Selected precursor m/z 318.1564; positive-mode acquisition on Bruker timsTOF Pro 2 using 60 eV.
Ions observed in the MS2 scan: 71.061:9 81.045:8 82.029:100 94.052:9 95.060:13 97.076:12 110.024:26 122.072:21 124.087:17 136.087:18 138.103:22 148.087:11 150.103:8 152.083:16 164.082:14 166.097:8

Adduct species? [M+H]+. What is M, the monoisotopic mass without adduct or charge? 317.1488. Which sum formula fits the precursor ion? C15H20N5O3+. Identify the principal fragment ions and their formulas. 164.082 C8H10N3O+, 152.083 C7H10N3O+, 138.103 C7H12N3+, 136.087 C7H10N3+, 124.087 C6H10N3+, 122.072 C6H8N3+, 110.024 C5H4NO2+, 82.029 C4H4NO+. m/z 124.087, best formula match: C6H10N3+. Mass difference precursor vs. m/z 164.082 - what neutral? C7H10N2O2. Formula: C15H19N5O3. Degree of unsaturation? 9. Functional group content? amide, morpholine, pyrimidine. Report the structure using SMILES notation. Cc1cc(C(=O)N2CCOC(c3ccnc(N(C)C)n3)C2)on1.
